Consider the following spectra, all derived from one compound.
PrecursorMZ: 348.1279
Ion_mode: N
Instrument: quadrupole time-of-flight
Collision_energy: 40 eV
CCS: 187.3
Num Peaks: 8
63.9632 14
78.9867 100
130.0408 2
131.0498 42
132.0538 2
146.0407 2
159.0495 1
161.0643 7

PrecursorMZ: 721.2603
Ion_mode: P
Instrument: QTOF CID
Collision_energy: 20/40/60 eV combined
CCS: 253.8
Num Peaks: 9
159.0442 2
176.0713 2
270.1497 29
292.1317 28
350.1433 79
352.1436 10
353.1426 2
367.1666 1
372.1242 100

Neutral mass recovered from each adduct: 349.1352 from 348.1279 as [M-H]-, 349.1355 from 721.2603 as [2M+Na]+.
formula	C18H23NO4S
fragments	from the [2M+Na]+ precursor, 372.1242 C18H23NNaO4S+, 292.1317 C17H19NNaO2+
smiles	Cc1cccc2oc(C(=O)NCC3(S(C)(=O)=O)CCCCC3)cc12
